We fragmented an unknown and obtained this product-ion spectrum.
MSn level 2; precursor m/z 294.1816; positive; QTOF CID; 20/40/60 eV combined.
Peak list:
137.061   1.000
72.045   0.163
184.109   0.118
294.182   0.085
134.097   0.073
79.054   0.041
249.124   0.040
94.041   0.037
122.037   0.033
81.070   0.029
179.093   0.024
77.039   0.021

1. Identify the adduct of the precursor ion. [M+H]+
2. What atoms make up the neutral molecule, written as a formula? C15H23N3O3
3. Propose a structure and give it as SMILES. CCc1cc(C)c(C(=O)N2CCN(C(=O)N(C)C)CC2)o1
4. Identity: 4-(5-ethyl-3-methylfuran-2-carbonyl)-N,N-dimethylpiperazine-1-carboxamide
